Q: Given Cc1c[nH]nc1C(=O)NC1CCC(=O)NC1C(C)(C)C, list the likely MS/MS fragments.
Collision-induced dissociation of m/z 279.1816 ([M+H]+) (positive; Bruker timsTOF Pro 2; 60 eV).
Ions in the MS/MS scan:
109.040 999
84.045 85
98.061 65
81.045 63
96.081 22
